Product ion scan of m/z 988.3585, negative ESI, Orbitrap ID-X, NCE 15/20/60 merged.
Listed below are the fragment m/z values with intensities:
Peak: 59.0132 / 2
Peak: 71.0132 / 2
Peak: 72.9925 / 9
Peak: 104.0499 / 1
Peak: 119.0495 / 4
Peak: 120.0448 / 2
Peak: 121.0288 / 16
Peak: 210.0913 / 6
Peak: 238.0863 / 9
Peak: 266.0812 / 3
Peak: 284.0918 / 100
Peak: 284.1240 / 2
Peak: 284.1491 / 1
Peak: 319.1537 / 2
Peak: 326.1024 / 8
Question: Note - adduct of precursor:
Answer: [M+HCOO]-
Question: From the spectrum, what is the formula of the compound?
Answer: C50H57NO17
Question: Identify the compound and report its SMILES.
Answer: CC(=O)OC12COC1CC(OC1OCC(O)C(O)C1O)C1(C)C(=O)C(O)C3=C(C)C(OC(=O)C(O)C(NC(=O)c4ccccc4)c4ccccc4)CC(O)(C(OC(=O)c4ccccc4)C21)C3(C)C
Question: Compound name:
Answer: 10-Deacetyl-7-xylosyl Paclitaxel
Question: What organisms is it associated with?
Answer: Taxus cuspidata, Taxus baccata, among others
